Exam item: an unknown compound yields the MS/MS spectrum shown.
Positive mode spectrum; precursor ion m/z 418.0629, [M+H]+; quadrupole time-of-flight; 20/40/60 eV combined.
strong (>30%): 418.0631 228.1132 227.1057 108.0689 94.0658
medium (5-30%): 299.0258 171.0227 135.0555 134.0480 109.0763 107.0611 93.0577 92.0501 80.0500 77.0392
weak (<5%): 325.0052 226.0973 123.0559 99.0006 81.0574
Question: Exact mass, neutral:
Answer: 417.0550
Question: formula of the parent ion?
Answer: C19H17ClN3O4S+
Question: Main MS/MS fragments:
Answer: 299.0258 C12H12ClN2O3S+; 228.1132 C13H14N3O+; 135.0555 C7H7N2O+; 109.0763 C6H9N2+; 108.0689 C6H8N2+; 94.0658 C6H8N+; 93.0577 C6H7N+; 77.0392 C6H5+
Question: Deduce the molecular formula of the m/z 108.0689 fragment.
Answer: C6H8N2+
Question: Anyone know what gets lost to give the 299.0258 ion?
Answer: C7H5NO
Question: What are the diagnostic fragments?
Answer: 77.0392 = phenyl
Question: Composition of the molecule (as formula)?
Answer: C19H16ClN3O4S
Question: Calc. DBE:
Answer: 13
Question: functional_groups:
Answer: phenol, aniline nitrogen, sulfonamide, urea, benzene ring, aryl chloride
Question: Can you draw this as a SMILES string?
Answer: O=C(Nc1ccccc1)Nc1cccc(NS(=O)(=O)c2cccc(Cl)c2O)c1
Question: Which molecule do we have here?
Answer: 3-[3-(3-chloro-2-hydroxybenzenesulfonamido)phenyl]-1-phenylurea
